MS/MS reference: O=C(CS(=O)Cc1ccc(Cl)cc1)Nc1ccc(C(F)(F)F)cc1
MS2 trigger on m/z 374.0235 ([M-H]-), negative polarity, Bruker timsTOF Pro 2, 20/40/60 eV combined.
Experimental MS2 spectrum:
324.0420,0.04|249.0083,0.04|202.0484,0.06 = C9H7F3NO-|168.9883,0.09 = C8H6ClS-|160.0378,1.00 = C7H5F3N-
CCS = 182.7
